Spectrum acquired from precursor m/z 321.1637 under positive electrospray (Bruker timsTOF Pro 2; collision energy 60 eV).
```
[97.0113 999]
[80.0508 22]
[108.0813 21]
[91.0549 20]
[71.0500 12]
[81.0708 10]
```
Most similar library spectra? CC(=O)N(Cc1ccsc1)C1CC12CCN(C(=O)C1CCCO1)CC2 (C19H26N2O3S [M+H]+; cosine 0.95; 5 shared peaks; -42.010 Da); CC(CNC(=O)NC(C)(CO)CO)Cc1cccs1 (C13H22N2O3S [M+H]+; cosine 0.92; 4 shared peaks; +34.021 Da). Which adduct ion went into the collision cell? [M+H]+. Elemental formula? C17H24N2O2S. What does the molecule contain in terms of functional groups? amide, secondary amine, piperidine, thiophene. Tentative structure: C1CCOC1C(=O)N(Cc1ccsc1)C1CC12CCNCC2. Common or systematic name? N-{6-azaspiro[2.5]octan-1-yl}-N-[(thiophen-3-yl)methyl]oxolane-2-carboxamide.
